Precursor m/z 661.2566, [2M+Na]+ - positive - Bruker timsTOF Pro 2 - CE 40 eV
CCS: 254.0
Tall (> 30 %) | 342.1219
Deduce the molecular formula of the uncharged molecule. C19H17N3O2
Q: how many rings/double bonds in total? 13
